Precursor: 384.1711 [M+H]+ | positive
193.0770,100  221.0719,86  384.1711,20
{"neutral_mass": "383.1645", "candidate_formulas": "C21H22FN3O3 (-1.8 ppm), C14H19F2N9O2 (+2.2 ppm), C15H27ClFN3O5 (+3.9 ppm); 41 CHNOPSFCl formulas within 5 ppm", "formula": "C21H22FN3O3", "precursor_ion": "C21H23FN3O3+", "fragments": "221.0719 C11H10FN2O2+, 193.0770 C10H10FN2O+", "smiles": "c1(F)ccc(N2CCN(CC(=O)NCC3Cc4ccccc4CO3)C2=O)cc1", "instrument": "Orbitrap ID-X", "collision_energy": "20% (normalized)"}
